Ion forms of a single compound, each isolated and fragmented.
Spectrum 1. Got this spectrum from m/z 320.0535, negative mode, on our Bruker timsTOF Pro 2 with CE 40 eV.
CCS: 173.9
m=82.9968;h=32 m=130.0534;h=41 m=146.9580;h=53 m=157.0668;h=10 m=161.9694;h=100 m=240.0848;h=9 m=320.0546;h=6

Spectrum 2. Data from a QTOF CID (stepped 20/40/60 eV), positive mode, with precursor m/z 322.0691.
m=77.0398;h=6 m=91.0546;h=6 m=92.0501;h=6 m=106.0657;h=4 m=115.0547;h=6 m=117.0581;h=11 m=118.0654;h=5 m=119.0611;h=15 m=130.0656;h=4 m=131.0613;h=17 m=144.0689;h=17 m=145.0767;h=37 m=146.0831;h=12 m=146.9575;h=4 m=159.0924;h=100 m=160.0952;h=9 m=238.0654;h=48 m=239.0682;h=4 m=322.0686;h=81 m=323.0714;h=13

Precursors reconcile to 321.0608 from 320.0535 as [M-H]-, 321.0618 from 322.0691 as [M+H]+.
{"formula": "C14H15N3O2S2", "fragments": "from the [M+H]+ precursor, 238.0654 C10H12N3O2S+, 159.0924 C10H11N2+, 145.0767 C9H9N2+, 144.0689 C9H8N2+, 131.0613 C8H7N2+", "smiles": "Cn1nc(CCNS(=O)(=O)c2cccs2)c2ccccc21"}
